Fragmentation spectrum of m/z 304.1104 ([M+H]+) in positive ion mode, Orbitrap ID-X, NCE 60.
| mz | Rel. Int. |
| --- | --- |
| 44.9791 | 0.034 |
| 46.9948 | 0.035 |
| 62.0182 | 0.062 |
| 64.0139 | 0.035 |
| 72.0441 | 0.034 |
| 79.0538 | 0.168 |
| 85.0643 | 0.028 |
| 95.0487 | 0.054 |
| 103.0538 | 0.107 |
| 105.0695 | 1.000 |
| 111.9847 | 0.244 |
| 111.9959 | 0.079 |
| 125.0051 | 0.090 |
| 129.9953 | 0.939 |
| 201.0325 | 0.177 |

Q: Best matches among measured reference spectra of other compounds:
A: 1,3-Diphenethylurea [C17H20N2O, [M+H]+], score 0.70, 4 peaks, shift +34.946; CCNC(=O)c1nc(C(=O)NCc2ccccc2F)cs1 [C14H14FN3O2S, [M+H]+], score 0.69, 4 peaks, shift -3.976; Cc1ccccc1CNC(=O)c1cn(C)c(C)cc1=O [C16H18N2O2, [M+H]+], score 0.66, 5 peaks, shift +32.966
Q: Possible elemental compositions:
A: C9H20Cl2FN5O (+0.8 ppm), C15H17N3O2S (-3.4 ppm), C15H14FN3O3 (+4.0 ppm), C8H22N3O5PS (+4.4 ppm), C12H19Cl2N5 (+4.5 ppm); 21 CHNOPSFCl formulas within 5 ppm
Q: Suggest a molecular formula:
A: C15H17N3O2S
Q: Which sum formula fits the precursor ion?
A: C15H18N3O2S+
Q: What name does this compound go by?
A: N2-ETHYL-N4-(2-PHENYLETHYL)-1,3-THIAZOLE-2,4-DICARBOXAMIDE
Q: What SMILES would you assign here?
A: CCNC(=O)c1nc(C(=O)NCCc2ccccc2)cs1
